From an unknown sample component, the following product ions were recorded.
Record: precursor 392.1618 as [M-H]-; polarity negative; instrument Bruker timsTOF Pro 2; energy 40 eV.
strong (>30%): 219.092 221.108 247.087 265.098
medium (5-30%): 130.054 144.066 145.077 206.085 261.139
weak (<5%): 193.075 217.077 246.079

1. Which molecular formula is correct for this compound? C22H23N3O4
2. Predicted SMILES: O=C(O)CC1CN(C(=O)CCc2nc3ccccc3n2-c2ccccc2)CCO1
